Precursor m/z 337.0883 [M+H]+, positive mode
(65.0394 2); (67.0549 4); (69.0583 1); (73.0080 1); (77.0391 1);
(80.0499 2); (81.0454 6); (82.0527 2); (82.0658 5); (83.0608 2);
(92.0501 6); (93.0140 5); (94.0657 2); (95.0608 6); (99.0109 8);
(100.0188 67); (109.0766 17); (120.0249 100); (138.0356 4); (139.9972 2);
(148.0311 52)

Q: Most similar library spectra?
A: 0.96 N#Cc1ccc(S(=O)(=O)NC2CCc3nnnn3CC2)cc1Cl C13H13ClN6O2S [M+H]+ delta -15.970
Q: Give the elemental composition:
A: C13H13FN6O2S
Q: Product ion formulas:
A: 120.0249 C7H3FN+; 93.0140 C6H2F+; 82.0658 C5H8N+; 67.0549 C5H7+
Q: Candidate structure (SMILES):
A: N#Cc1ccc(S(=O)(=O)NC2CCc3nnnn3CC2)cc1F
Q: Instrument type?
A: Bruker timsTOF Pro 2
Q: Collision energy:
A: 60 eV
Q: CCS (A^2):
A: 182.1
